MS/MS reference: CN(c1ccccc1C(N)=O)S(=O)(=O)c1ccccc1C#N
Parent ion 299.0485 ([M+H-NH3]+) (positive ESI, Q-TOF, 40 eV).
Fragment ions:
77.038 28, 91.054 9, 102.034 37, 104.050 79, 105.034 21, 105.057 84, 116.050 8, 130.040 8, 132.045 100, 165.996 11, 166.065 6, 180.078 6, 192.068 11, 205.076 11, 206.085 13, 207.090 13, 220.062 27, 235.087 37, 284.027 7, 299.048 61
CCS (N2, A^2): 159.8
